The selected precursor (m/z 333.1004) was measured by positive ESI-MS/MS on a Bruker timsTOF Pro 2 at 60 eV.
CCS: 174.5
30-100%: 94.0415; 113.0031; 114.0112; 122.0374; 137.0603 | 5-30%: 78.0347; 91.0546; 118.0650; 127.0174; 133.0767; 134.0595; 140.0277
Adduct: [M+H]+
Candidate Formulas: C10H17ClN8OS (-1.0 ppm), C17H17ClN2O3 (+1.1 ppm), C15H13FN4O4 (+3.1 ppm), C11H12N10OS (+4.5 ppm), C11H19ClF2N2O5 (-5.8 ppm); 81 CHNOPSFCl formulas within 10 ppm
Formula: C17H17ClN2O3
Fragments: 137.0603 C8H9O2+; 133.0767 C8H9N2+; 118.0650 C8H8N+; 114.0112 C5H5ClN+; 91.0546 C7H7+; 78.0347 C5H4N+
Smiles: COc1cc(CN(C(=O)c2ccncc2Cl)C2CC2)ccc1O
